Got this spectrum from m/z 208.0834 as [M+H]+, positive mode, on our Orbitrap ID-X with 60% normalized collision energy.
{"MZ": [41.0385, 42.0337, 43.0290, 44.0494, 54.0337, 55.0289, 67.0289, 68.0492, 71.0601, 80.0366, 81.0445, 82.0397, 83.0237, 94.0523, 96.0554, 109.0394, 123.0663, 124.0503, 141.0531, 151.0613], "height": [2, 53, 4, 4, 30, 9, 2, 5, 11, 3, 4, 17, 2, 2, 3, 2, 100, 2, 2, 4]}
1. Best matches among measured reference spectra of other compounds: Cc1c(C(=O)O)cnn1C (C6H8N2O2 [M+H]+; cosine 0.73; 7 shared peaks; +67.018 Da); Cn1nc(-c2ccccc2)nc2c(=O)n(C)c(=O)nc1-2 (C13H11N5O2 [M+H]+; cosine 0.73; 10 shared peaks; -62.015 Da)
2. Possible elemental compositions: C8H9N5O2 (+2.4 ppm), C5H10FN5O3 (-3.1 ppm), C8H17NOS2 (+4.7 ppm)
3. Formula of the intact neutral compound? C8H9N5O2
4. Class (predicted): Pyrimidines and pyrimidine derivatives
5. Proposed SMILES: Cc1nc2c(=O)n(C)c(=O)nc-2n(C)n1
6. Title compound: 3-Methyltoxoflavin
